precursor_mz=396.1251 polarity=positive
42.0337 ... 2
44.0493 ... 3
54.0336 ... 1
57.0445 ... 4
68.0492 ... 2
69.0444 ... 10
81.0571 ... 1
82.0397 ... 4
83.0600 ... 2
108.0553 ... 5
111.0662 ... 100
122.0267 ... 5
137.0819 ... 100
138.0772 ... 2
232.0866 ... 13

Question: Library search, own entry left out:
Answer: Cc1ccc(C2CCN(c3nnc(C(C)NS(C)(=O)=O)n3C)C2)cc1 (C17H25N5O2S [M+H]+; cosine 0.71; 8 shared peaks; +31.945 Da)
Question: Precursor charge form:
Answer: [M+H]+
Question: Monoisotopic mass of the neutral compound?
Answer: 395.1183
Question: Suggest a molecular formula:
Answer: C17H22ClN5O2S
Question: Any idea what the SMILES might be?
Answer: C1CC(c2cccc(Cl)c2)=CCN1c1nnc(C(C)NS(C)(=O)=O)n1C
Question: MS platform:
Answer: Orbitrap ID-X
Question: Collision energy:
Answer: NCE 60%
